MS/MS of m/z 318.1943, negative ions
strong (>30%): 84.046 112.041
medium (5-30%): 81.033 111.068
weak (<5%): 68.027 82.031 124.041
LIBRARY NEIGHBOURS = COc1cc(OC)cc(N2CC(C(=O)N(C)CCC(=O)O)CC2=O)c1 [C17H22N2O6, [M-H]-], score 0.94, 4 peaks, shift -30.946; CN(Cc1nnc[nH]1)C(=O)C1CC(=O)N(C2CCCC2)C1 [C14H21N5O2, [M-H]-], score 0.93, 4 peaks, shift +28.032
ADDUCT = [M-H]-
NEUTRAL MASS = 319.2008
FORMULA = C16H25N5O2
SMILES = CC1CCC(N2CC(C(=O)N(C)Cc3nnc[nH]3)CC2=O)CC1
INSTRUMENT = Bruker timsTOF Pro 2
COLLISION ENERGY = 60 eV
CCS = 180.5
